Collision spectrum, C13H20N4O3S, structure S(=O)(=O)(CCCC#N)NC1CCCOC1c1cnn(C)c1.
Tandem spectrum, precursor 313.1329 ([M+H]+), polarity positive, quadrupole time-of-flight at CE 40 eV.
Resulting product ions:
strong (>30%): 98.061 95.061 99.068 165.103
medium (5-30%): 137.095 136.088 83.061 121.077 109.077 137.072 70.066 150.104 96.069 81.034 119.061 83.050
weak (<5%): 80.050 111.056 135.093 149.109
Collision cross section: 164.6
